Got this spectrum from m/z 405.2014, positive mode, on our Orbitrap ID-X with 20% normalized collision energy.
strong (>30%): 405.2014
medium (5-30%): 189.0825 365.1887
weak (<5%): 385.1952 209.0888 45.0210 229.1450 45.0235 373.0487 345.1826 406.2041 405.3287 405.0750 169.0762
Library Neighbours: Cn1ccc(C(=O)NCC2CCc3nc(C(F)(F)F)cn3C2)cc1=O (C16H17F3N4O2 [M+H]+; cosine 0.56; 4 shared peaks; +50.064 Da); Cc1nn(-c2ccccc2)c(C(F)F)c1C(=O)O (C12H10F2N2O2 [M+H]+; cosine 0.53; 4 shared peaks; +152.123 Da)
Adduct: [M+H]+
Candidate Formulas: C30H25F (+0.2 ppm), C20H23F3N6 (+1.2 ppm), C15H33ClN2O8 (+3.9 ppm); 52 CHNOPSFCl formulas within 5 ppm
Formula: C20H23F3N6
Precursor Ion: C20H24F3N6+
Smiles: C1CC(c2nnc3ccc(C(C)(C)C)nn23)CCN1c1ncccc1C(F)(F)F
Name: 2-(4-{6-tert-butyl-[1,2,4]triazolo[4,3-b]pyridazin-3-yl}piperidin-1-yl)-3-(trifluoromethyl)pyridine
